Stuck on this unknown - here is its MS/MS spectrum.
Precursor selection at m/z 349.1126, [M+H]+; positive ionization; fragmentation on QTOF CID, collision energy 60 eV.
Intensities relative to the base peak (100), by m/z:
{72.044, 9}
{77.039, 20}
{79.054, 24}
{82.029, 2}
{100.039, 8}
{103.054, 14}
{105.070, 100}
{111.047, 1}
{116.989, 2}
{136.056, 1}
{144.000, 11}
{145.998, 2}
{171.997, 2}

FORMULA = C18H18ClFN2O2
SMILES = CC(NC(=O)CCC(=O)Nc1cccc(Cl)c1F)c1ccccc1
